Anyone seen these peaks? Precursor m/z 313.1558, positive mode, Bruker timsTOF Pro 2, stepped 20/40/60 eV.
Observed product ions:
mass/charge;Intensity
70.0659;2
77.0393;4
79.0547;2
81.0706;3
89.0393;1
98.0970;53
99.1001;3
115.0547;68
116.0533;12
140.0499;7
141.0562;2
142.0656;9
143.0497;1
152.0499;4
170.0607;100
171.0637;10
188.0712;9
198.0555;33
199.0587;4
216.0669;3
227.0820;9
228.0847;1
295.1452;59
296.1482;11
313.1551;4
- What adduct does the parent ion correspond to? [M+H]+
- Formula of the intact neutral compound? C18H20N2O3
- Groups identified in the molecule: amide; alcohol; benzene ring; pyridine; pyrrolidine
- SMILES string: CC1(CO)CCCN1C(=O)c1ccc(Oc2ccccc2)cn1
